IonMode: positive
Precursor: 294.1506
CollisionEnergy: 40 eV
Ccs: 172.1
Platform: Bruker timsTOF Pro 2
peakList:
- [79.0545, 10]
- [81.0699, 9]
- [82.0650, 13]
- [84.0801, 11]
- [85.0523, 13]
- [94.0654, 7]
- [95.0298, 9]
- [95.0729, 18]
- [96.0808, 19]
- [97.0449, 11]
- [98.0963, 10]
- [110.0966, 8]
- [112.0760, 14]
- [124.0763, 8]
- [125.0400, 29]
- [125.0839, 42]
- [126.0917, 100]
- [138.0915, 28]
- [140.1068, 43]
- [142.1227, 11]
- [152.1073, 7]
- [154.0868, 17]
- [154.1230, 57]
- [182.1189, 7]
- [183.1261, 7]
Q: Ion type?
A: [M+H]+
Q: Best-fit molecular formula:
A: C16H20FNO3
Q: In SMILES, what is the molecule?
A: O=C(COc1cccc(F)c1)N1CCC2(CCOCC2)C1
